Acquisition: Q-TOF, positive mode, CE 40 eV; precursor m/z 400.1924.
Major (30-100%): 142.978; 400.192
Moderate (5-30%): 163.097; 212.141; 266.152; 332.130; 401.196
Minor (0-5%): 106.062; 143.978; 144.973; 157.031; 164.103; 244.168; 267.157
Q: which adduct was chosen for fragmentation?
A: [M+Na]+
Q: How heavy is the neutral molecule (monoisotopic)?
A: 377.2025
Q: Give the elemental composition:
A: C21H31NO3S
Q: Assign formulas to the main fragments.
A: 332.130 C16H23NNaO3S+, 266.152 C16H21NNaO+, 212.141 C13H19NNa+, 163.097 C8H14NNaO+, 142.978 C3H4NaO3S+
Q: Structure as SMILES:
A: O=C(CCS(=O)(=O)C1CCCC1)N1CCC(CCc2ccccc2)CC1
